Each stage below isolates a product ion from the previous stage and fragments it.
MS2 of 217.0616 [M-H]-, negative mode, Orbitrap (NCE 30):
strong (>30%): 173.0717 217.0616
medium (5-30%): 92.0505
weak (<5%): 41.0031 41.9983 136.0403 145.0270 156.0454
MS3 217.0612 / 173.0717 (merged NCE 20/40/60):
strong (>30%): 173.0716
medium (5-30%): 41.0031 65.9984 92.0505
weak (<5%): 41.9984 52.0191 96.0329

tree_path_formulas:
C11H9N2O3-, minus CO2 gives C10H9N2O-
FORMULA: C11H10N2O3
SMILES: CC1=NN(c2ccc(C(=O)O)cc2)C(=O)C1
NAME: 4-(3-Methyl-5-oxo-4,5-dihydro-1H-pyrazol-1-yl)benzoic acid
